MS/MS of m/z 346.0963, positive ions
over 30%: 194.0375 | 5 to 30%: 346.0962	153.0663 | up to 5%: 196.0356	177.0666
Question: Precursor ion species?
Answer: [M+H]+
Question: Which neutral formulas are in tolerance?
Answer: C17H16ClN3O3 (+2.9 ppm), C10H18F3N5OS2 (-4.2 ppm), C12H25Cl2N3S2 (+6.7 ppm), C11H16F4N3O3P (+7.2 ppm), C18H11N5O3 (+8.2 ppm); 85 CHNOPSFCl formulas within 10 ppm
Question: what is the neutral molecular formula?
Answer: C17H16ClN3O3
Question: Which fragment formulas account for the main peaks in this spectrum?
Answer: 194.0375 C10H9ClNO+; 153.0663 C7H9N2O2+
Question: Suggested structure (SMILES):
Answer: Cn1ccc(C(=O)NC2CC(=O)N(c3ccccc3Cl)C2)cc1=O
Question: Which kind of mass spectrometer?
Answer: Bruker timsTOF Pro 2
Question: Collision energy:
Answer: 20 eV
Question: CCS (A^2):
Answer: 184.2
